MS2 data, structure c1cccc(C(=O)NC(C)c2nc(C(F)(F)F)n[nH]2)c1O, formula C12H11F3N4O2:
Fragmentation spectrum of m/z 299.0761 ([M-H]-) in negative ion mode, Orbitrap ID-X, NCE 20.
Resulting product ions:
SMALL: m/z 205.035 [C6H4F3N4O-]
MEDIUM: m/z 136.041 [C7H6NO2-], 179.056 [C5H6F3N4-], 134.028
LARGE: m/z 299.078, 162.029 [C5H3F3N3-]
